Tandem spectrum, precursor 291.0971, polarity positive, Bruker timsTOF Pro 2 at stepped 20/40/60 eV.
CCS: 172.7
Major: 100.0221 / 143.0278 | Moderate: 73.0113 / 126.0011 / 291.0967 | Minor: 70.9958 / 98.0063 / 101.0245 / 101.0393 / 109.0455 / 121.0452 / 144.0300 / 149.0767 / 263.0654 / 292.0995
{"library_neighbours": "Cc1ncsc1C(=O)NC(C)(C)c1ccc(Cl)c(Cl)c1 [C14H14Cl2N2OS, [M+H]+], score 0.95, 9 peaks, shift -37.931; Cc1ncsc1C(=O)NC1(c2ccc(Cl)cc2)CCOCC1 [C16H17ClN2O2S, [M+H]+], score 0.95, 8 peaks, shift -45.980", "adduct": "[M+H]+", "neutral_mass": "290.0889", "candidate_formulas": "C15H15FN2OS (+3.1 ppm), C7H11F5N6O (-5.6 ppm), C11H21ClF2O2S (-7.1 ppm); 44 CHNOPSFCl formulas within 10 ppm", "formula": "C15H15FN2OS", "rdbe": "9", "groups": "amide, benzene ring, thiazole, aryl fluoride", "smiles": "Cc1ncsc1C(=O)NC1(c2ccc(F)cc2)CCC1", "name": "N-[1-(4-fluorophenyl)cyclobutyl]-4-methyl-1,3-thiazole-5-carboxamide"}
